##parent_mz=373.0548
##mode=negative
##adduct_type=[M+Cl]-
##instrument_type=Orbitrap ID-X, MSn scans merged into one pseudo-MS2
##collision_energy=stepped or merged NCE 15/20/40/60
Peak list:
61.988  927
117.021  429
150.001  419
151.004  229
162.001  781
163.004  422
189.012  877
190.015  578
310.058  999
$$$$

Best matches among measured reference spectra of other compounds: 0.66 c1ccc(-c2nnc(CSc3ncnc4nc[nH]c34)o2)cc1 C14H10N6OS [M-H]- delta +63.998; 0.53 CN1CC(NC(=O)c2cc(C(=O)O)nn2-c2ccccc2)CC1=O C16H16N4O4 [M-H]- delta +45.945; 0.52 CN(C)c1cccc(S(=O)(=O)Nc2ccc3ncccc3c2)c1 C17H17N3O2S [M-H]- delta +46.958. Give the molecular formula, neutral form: C16H19ClN2O2S. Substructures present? methoxy; urea; benzene ring; thiophene; aryl chloride. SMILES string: COC(C)(CNC(=O)NCc1cccs1)c1cccc(Cl)c1.
